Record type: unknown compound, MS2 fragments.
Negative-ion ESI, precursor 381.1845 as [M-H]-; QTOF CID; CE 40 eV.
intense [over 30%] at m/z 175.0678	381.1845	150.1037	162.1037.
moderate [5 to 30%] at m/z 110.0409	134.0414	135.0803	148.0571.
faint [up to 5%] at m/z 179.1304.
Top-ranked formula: C20H23FN6O. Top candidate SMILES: Cc1cc(C(=O)N2CCC(c3n[nH]c(CC)n3)CC2)nn1-c1ccc(F)cc1.
